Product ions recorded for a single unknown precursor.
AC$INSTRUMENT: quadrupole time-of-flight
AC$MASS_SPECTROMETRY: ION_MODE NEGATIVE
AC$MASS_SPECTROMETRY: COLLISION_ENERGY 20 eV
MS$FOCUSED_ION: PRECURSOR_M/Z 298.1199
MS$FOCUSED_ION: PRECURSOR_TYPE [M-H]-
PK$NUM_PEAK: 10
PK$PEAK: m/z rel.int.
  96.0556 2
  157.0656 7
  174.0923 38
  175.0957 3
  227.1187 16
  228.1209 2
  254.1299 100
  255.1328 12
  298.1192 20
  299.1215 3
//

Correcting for [M-H]-, the parent compound comes out at 298.1199 + 1.0073 = 299.1272 Da.
Formula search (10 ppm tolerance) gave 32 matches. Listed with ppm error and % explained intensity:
C8H19ClFN7O2 -0.3 ppm, 88%
C16H17N3O3 +0.6 ppm, 90%
C9H23ClN5O2P -2.0 ppm, 79%
Looks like C16H17N3O3 is the answer: fragments fit, +0.6 ppm, RDBE 10.
How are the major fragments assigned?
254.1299 C15H16N3O-, loss of carbon dioxide (CO2)
174.0923 C11H12NO-, loss of C5H4N2O2
157.0656 C11H9O-, loss of C5H7N3O2
Structure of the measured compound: 2-{4-[2-(2,3-dihydro-1H-inden-1-yl)acetamido]-1H-pyrazol-1-yl}acetic acid, C16H17N3O3, O=C(O)Cn1cc(NC(=O)CC2CCc3ccccc32)cn1.
A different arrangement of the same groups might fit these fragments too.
